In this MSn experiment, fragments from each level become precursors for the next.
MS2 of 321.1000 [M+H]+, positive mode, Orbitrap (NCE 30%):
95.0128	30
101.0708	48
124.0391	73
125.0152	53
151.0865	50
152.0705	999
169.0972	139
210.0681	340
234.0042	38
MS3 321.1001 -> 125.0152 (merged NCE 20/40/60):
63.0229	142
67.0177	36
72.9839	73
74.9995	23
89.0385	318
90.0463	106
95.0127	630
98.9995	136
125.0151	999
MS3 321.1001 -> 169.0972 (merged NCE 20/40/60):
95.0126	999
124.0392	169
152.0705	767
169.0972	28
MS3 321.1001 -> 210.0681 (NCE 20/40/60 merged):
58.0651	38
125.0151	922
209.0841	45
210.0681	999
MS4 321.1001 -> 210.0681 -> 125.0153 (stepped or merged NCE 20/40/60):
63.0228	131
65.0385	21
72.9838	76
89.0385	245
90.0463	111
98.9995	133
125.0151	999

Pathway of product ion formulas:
C16H18ClN2O3+ -(C9H12N2O3)-> C7H6Cl+
C16H18ClN2O3+ -(C8H5ClO)-> C8H13N2O2+
C16H18ClN2O3+ -(C5H5NO2)-> C11H13ClNO+ -(C4H7NO)-> C7H6Cl+
formula	C16H17ClN2O3
smiles	O=C(Cc1ccc(Cl)cc1)NCCCNC(=O)c1ccco1
